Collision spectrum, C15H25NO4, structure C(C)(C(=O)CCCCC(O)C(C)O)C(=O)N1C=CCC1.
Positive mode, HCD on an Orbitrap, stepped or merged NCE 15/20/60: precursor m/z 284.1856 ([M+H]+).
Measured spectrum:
Abundant (>30%): 70.065 266.175 | Less abundant (5-30%): 95.085 284.186 197.117 248.165 67.054 81.070
